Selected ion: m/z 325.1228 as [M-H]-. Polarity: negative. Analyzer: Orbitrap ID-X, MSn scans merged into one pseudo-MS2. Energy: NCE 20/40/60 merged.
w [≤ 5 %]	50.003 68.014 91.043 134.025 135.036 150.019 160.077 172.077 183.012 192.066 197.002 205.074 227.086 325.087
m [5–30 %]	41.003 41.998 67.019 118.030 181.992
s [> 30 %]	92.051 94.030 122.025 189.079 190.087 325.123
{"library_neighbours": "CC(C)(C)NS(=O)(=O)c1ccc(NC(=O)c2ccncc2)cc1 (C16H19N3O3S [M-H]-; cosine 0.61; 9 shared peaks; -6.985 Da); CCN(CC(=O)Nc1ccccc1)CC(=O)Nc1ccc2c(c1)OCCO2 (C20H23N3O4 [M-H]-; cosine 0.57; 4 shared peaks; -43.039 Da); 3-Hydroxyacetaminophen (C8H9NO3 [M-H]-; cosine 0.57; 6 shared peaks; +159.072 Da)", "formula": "C15H22N2O4S", "fragments": "190.087 C11H12NO2-, 189.079 C11H11NO2-, 181.992 C7H4NO3S-, 118.030 C7H4NO-, 94.030 C5H4NO-, 92.051 C6H6N-, 67.019 C4H3O-, 41.998 CNO-", "smiles": "CC(C)(C)NS(=O)(=O)c1ccc(NC(=O)C2CCCO2)cc1", "name": "N-[4-(tert-butylsulfamoyl)phenyl]oxolane-2-carboxamide"}
